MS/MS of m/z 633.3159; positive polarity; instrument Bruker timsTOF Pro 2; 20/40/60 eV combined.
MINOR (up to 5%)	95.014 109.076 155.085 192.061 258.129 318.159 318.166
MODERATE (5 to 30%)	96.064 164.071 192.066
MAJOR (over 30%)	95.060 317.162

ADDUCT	[2M+H]+
FORMULA	C16H20N4O3
FRAGMENTS	317.162 C16H21N4O3+; 192.066 C10H10NO3+; 95.060 C5H7N2+
GROUPS	amide; pyrrolidine; furan; pyrazole
SMILES	CN(Cc1cnn(C)c1)C(=O)C1CCCN1C(=O)c1ccco1
